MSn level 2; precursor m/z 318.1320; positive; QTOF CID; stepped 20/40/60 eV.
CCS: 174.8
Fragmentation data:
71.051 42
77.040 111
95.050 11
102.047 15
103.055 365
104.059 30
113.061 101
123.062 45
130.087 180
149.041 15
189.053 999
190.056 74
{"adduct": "[M+H]+", "formula": "C15H18F3NO3", "smiles": "C(C)(NC(=O)CC1CCCO1)c1ccc(OC(F)(F)F)cc1"}
